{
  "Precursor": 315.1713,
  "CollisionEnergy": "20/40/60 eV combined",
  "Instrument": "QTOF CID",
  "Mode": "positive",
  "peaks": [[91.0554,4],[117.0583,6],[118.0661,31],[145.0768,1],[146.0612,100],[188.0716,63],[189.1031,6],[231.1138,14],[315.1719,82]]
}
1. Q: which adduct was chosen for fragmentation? [M+H]+
2. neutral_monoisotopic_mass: 314.1630
3. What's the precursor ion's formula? C18H23N2O3+
4. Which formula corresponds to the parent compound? C18H22N2O3
5. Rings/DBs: 9
6. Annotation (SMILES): CC(=O)N1CCc2cc(C(=O)N3CCOCC3C3CC3)ccc21
